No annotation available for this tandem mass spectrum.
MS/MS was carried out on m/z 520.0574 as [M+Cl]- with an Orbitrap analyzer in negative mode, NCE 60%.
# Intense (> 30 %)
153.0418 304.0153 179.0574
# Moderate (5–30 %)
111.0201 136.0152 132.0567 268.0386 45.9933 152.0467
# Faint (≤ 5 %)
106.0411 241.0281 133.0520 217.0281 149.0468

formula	C20H17Cl2N9O2
smiles	c1(N)nc(NCCNc2ncc(-n3ccnc3)c(-c3ccc(Cl)cc3Cl)n2)ccc1[N+](=O)[O-]
